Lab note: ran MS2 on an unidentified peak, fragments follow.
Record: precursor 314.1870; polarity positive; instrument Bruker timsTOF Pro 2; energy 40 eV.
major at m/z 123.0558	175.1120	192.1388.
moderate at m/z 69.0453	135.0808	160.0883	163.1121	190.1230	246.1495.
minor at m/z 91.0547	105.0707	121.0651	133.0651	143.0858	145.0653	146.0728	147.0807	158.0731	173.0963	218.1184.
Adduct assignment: [M+H]+
Q: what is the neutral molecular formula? C18H23N3O2
Putative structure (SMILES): COc1ccc2c(c1)C(C)CN(C(=O)CCn1cccn1)CC2
